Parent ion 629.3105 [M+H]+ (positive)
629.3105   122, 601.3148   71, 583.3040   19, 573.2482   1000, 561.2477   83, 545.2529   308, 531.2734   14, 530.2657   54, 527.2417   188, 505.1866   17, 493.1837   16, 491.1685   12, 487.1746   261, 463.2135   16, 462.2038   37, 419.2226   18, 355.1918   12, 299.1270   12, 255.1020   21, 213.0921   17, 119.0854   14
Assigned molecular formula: C38H44O8. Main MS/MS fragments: 573.2482 C34H37O8+, 561.2477 C33H37O8+, 545.2529 C33H37O7+, 527.2417 C33H35O6+, 487.1746 C29H27O7+. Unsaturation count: 17. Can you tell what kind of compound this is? Benzopyrans. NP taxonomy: Terpenoids > Meroterpenoids. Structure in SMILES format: C=C(C)C1CCC2(C)CC1c1c(O)c3c(c(CC=C(C)C)c1O2)OC12C(=CC4CC1C(C)(C)OC2(CC=C(C)C(=O)O)C4=O)C3=O. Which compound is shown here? Gambogellic Acid. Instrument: Orbitrap ID-X. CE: NCE 20%.
